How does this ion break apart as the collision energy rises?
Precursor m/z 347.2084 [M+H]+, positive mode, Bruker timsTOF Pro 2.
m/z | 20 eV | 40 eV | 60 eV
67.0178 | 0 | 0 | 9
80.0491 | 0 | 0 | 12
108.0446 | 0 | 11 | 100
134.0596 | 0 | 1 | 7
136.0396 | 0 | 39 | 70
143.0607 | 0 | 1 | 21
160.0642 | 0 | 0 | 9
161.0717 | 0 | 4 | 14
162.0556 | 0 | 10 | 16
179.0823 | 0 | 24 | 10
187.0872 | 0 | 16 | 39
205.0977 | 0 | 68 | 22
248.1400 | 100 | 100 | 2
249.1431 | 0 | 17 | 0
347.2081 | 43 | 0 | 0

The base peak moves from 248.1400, C13H18N3O2+, at the lowest energy to 108.0446, C6H6NO+, at the highest.
1. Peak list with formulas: 248.1400 C13H18N3O2+, 205.0977 C11H13N2O2+, 187.0872 C11H11N2O+, 179.0823 C9H11N2O2+, 162.0556 C9H8NO2+, 161.0717 C9H9N2O+, 143.0607 C9H7N2+, 136.0396 C7H6NO2+
2. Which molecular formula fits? C18H26N4O3
3. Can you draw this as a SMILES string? O=C(c1cc(C)nc(O)c1)N1CCN(C(C)C(=O)N2CCCC2)CC1
4. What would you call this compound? 2-[4-(2-hydroxy-6-methylpyridine-4-carbonyl)piperazin-1-yl]-1-(pyrrolidin-1-yl)propan-1-one
